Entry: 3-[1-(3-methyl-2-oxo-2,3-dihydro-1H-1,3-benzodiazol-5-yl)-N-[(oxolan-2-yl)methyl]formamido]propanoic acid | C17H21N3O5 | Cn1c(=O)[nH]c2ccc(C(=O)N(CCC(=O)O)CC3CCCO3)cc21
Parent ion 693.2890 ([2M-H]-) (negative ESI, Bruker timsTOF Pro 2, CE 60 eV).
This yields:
over 30%: [274.120]
5 to 30%: [147.057 190.062]
CCS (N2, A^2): 249.7
